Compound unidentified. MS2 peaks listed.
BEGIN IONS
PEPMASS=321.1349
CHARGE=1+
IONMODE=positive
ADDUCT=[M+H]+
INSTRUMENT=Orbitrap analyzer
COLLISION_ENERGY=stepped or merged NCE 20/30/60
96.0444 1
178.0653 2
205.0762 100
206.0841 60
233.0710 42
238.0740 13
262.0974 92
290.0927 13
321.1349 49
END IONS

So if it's [M+H]+, the molecule itself is 321.1349 - 1.0073 = 320.1276 Da.
26 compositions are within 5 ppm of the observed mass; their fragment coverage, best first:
C18H16N4O2 +0.9 ppm, 100%
C10H17F5N4O2 +1.4 ppm, 100%
C9H18FN8O2P +0.6 ppm, 77%
C11H21F4N2O2P -0.2 ppm, 70%
C10H20N6O4S +3.0 ppm, 46%
Rather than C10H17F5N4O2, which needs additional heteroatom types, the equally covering C18H16N4O2 is selected (+0.9 ppm, RDBE 13).
Major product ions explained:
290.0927 C17H12N3O2+, loss of methylamine (CH5N)
262.0974 C16H12N3O+, loss of C2H5NO
233.0710 C15H9N2O+, loss of C3H8N2O
206.0841 C14H10N2+, loss of C4H7N2O2
205.0762 C14H9N2+, loss of C4H8N2O2
Explained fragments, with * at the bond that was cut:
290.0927 *C(=O)CNC(=O)c1cc(-c2ccccn2)nc2ccccc12
262.0974 *CNC(=O)c1cc(-c2ccccn2)nc2ccccc12
233.0710 *C(=O)c1cc(-c2ccccn2)nc2ccccc12
206.0841 *c1cc(-c2ccccn2)nc2ccccc12
Conclusion: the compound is CNC(=O)CNC(=O)c1cc(-c2ccccn2)nc2ccccc12, formula C18H16N4O2.
